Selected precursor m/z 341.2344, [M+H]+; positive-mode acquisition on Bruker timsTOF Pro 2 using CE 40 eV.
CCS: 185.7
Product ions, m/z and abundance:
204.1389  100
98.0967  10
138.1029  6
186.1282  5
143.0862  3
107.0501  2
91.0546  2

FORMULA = C20H28N4O
SMILES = OCC1(c2ccccc2)CCCN(Cc2nnc3n2CCCCC3)C1
